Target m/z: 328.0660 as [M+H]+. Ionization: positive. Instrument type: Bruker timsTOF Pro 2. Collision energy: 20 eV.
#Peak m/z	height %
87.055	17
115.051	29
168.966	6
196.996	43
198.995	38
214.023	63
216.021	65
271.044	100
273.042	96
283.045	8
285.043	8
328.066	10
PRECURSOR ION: C13H19BrN3O2+
FORMULA: C13H18BrN3O2
GROUPS: amide, primary amine, benzene ring, aryl bromide
SMILES: NCC(=O)NCC(=O)NC(C)Cc1ccc(Br)cc1
NAME: 2-amino-N-({[1-(4-bromophenyl)propan-2-yl]carbamoyl}methyl)acetamide
